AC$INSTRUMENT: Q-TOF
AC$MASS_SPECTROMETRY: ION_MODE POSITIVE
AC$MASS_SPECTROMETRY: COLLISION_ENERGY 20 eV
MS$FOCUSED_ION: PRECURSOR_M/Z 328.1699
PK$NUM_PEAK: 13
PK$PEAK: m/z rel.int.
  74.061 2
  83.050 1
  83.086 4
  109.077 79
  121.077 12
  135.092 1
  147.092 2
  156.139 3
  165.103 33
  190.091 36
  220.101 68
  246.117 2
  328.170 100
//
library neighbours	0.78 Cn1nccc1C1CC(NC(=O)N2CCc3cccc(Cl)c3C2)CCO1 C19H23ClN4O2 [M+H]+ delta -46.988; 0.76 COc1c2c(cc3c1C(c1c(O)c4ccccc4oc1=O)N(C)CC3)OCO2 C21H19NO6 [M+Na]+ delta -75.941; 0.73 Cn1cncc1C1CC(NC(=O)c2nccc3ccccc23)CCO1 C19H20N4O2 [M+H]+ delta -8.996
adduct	[M+H]+
candidate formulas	C23H21NO (+0.9 ppm), C13H30NO4PS (-2.1 ppm), C15H25N3O3S (+2.9 ppm), C12H24ClF2N5O (-3.4 ppm), C10H23F2N7OS (-8.1 ppm); 34 CHNOPSFCl formulas within 10 ppm
formula	C15H25N3O3S
precursor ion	C15H26N3O3S+
fragments	220.101 C9H18NO3S+; 190.091 C8H16NO2S+; 109.077 C6H9N2+
smiles	Cn1nccc1C1CC(NS(=O)(=O)CC2CCCC2)CCO1
